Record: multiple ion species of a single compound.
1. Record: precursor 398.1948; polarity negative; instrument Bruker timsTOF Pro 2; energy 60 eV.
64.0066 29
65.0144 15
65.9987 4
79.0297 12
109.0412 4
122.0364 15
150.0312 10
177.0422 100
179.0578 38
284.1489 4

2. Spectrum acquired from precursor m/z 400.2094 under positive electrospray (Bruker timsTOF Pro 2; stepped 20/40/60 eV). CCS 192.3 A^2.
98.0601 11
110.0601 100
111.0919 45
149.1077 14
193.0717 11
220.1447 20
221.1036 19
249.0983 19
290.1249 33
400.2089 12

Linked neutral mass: 399.2021 from 398.1948 as [M-H]-; 399.2021 from 400.2094 as [M+H]+
formula	C19H25N7O3
fragments	from the [M-H]- precursor, 179.0578 C7H7N4O2-, 177.0422 C7H5N4O2-, 150.0312 C6H4N3O2-, 122.0364 C5H4N3O-, 109.0412 C5H5N2O-
smiles	Cc1nn(C)c(C)c1C1C(CNc2c(C#N)c(=O)n(C)c(=O)n2C)CC(=O)N1C
